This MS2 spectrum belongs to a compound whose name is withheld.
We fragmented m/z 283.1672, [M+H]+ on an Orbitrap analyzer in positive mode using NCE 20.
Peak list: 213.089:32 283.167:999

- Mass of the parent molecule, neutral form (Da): 282.1593
- Which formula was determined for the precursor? C15H19N6+
- Main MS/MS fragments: 213.089 C10H9N6+
- Annotation, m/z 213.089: C10H9N6+
- Determine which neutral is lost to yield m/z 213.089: C5H10
- Write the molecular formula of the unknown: C15H18N6
- how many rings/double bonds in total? 10
- Which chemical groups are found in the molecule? pyridine
- Tentative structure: CCC(CC)Nc1ccc2nnc(-c3ccccn3)n2n1
